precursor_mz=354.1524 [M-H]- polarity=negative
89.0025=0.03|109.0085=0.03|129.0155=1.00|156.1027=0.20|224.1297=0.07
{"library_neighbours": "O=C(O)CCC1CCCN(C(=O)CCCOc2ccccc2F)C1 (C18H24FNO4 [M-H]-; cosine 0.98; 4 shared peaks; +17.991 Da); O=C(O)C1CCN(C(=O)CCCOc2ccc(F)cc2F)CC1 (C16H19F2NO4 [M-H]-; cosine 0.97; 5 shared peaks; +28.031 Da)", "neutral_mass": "355.1595", "candidate_formulas": "C18H23F2NO4 (+0.5 ppm), C14H28ClFN3O2P (+1.4 ppm), C11H23F2N7O2S (-1.5 ppm); 54 CHNOPSFCl formulas within 10 ppm", "formula": "C18H23F2NO4", "precursor_ion": "C18H22F2NO4-", "fragments": "224.1297 C12H18NO3-; 156.1027 C8H14NO2-; 129.0155 C6H3F2O-", "name": "3-{1-[4-(2,4-difluorophenoxy)butanoyl]piperidin-3-yl}propanoic acid", "smiles": "O=C(O)CCC1CCCN(C(=O)CCCOc2ccc(F)cc2F)C1", "instrument": "Bruker timsTOF Pro 2", "collision_energy": "40 eV", "ccs": "180.2"}
